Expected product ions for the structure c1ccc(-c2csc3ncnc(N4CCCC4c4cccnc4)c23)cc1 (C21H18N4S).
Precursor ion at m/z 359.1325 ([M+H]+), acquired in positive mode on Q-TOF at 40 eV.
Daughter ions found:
data <- data.frame(mz = c(80.0489, 106.0650, 115.0546, 117.0577, 130.0656, 132.0812, 147.0926, 211.0339, 213.0485, 228.0600, 240.0599, 251.0651, 252.0599, 254.0743, 266.0753, 267.0829, 280.0913, 359.1338),
  abundance = c(26, 61, 225, 211, 245, 999, 22, 24, 38, 333, 251, 34, 67, 46, 72, 33, 70, 121),
  annotation = c("C5H6N+", "C7H8N+", "C9H7+", "C8H7N+", "C9H8N+", "C9H10N+", "C9H11N2+", "C12H7N2S+", "C12H9N2S+", "C12H10N3S+", "C13H10N3S+", "C15H11N2S+", "C14H10N3S+", "C14H12N3S+", "C15H12N3S+", "C15H13N3S+", "C16H14N3S+", "C21H19N4S+"))
